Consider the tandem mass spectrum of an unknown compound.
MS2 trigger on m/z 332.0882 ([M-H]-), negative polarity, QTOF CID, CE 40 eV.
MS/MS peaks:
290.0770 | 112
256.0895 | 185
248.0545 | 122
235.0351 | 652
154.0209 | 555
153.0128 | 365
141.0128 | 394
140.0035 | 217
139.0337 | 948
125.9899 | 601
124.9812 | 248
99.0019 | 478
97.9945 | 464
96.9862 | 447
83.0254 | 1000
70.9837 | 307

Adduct [M-H]- -> M = 332.0882 + 1.0073 = 333.0955 Da
Formula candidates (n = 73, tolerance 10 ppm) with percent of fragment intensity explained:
C17H20NO2PS +0.7 ppm, 100%
C13H17F2N3O3S -1.2 ppm, 100%
C16H16FN3O2S +2.3 ppm, 100%
C11H17ClFN7S +4.8 ppm, 100%
C19H15N3OS +5.7 ppm, 100%
Peak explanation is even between C16H16FN3O2S and C19H15N3OS. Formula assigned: C16H16FN3O2S (+2.3 ppm, RDBE 10).
Observed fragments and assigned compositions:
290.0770 C14H13FN3OS-, loss of ketene (C2H2O)
235.0351 C11H8FN2OS-, loss of C5H7NO
153.0128 C6H5N2OS-, loss of C10H10FNO
141.0128 C5H5N2OS-, loss of C11H10FNO
139.0337 C6H7N2S-, loss of C10H8FNO2
124.9812 C4HN2OS-, loss of C12H14FNO
99.0019 C3H3N2S-, loss of C13H12FNO2
97.9945 C3H2N2S-, loss of C13H13FNO2
96.9862 C3HN2S-, loss of C13H14FNO2
Interpreted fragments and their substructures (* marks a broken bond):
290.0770 *Nc1nc(C(=O)N(Cc2ccc(F)cc2)C2CC2)cs1
235.0351 *c1nc(C(=O)N(*)Cc2ccc(F)cc2)cs1
141.0128 *c1csc(NC(C)=O)n1
99.0019 *Nc1nc(*)cs1
Result: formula C16H16FN3O2S, SMILES CC(=O)Nc1nc(C(=O)N(Cc2ccc(F)cc2)C2CC2)cs1
